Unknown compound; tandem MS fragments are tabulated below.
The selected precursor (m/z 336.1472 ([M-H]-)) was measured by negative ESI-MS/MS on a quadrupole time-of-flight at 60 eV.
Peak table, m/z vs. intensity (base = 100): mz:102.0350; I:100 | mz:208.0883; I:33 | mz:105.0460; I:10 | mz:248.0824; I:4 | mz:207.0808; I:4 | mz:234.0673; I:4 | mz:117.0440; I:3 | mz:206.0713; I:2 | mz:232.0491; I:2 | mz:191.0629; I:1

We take [M-H]-, so the intact neutral weighs 336.1472 + 1.0073 = 337.1545 Da.
Q: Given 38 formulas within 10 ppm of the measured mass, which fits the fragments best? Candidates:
C18H19N5O2 +1.8 ppm, 100%
C13H17F2N9 -9.0 ppm, 99%
C16H18F3N5 +9.0 ppm, 98%
Note: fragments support C18H19N5O2 best. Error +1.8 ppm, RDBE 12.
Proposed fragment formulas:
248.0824 C15H10N3O-, loss of C3H8N2O
234.0673 C14H8N3O-, loss of C4H10N2O
208.0883 C13H10N3-, loss of C5H8N2O2
102.0350 C7H4N-, loss of C11H14N4O2
Hence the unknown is CNC(=O)NCCC(=O)Nc1ccc(-n2ncc3ccccc32)cc1, corresponding to C18H19N5O2.
